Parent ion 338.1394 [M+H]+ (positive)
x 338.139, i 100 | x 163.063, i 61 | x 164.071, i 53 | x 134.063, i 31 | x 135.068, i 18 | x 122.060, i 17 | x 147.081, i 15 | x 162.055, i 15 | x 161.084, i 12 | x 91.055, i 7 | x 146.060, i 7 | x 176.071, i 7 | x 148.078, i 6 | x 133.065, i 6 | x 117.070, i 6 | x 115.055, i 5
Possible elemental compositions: C20H19NO4 (+2.1 ppm), C18H21F2NOS (+2.8 ppm), C7H22Cl2FN9O (+3.8 ppm), C13H21F6NS (+6.6 ppm); 55 CHNOPSFCl formulas within 10 ppm. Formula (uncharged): C20H19NO4. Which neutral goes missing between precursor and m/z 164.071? C11H10O2. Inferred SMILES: O=C1CCc2cc(OC(=O)COc3ccc4c(c3)CCC4)ccc2N1. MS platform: Bruker timsTOF Pro 2. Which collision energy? 20/40/60 eV combined. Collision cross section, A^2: 195.7.
